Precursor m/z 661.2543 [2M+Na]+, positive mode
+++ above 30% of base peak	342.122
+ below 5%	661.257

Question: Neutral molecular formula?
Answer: C19H17N3O2
Question: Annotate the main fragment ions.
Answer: 342.122 C19H17N3NaO2+
Question: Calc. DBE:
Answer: 13
Question: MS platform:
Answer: Bruker timsTOF Pro 2
Question: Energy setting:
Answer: 20 eV
Question: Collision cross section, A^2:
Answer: 254.3
